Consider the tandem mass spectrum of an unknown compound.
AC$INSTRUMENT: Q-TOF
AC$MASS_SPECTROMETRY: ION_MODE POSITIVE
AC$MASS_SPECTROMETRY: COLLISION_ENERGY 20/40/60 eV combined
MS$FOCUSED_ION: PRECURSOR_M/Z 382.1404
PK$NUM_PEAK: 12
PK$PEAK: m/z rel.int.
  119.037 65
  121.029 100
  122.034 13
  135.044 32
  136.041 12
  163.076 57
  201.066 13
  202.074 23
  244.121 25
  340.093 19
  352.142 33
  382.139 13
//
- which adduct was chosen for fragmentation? [M+H]+
- So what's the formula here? C20H19N3O5
- What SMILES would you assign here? CC(C)Oc1ccc(-c2nonc2NC(=O)C2COc3ccccc3O2)cc1
